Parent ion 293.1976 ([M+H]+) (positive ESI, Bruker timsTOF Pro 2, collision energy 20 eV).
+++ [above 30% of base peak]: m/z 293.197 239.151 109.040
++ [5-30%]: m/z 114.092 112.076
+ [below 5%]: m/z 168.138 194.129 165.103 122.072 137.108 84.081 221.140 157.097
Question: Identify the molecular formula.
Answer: C15H24N4O2
Question: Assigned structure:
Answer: CN1CCOC(CN(CC2CC2)C(=O)c2cnn(C)c2)C1
Question: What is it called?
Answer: N-(cyclopropylmethyl)-1-methyl-N-[(4-methylmorpholin-2-yl)methyl]-1H-pyrazole-4-carboxamide
